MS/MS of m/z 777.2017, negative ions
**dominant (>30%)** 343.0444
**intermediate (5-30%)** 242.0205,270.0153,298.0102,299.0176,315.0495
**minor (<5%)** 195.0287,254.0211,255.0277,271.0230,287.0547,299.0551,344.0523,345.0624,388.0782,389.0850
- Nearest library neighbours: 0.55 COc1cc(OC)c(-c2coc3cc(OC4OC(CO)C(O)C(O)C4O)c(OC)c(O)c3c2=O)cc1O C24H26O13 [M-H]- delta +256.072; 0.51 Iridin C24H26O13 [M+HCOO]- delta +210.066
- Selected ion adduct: [M+Cl]-
- Give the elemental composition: C33H42O19
- Which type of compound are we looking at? Phenylpropanoids and polyketides > Flavonoids > Flavonoid glycosides
- Suggested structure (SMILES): CC1OC(OCC2OC(Oc3c(-c4ccc(OCCO)c(OCCO)c4)oc4cc(OCCO)cc(O)c4c3=O)C(O)C(O)C2O)C(O)C(O)C1O
- Name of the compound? Troxerutin
- Instrument: Orbitrap ID-X
- Collision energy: 60% (normalized)
